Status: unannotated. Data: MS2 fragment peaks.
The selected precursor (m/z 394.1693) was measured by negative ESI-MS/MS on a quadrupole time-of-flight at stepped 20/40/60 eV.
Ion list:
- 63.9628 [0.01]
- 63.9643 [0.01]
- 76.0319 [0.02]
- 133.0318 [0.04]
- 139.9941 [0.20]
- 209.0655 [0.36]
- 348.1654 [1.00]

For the [M+HCOO]- case the neutral comes to 394.1693 - 44.9982 = 349.1711 Da.
Accurate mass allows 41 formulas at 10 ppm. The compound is C19H27NO3S (-0.2 ppm, 7 rings plus double bonds).
Explained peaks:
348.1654 C19H26NO3S-, loss of formic acid from the adduct (CH2O2)
209.0655 C11H13O2S-, loss of C9H15NO3
139.9941 C6H4O2S-, loss of C14H24NO3
133.0318 C5H9O2S-, loss of C15H19NO3
The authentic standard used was 4-(cyclopentanesulfonyl)-N-(1-methylcyclohexyl)benzamide, C19H27NO3S, SMILES CC1(NC(=O)c2ccc(S(=O)(=O)C3CCCC3)cc2)CCCCC1.
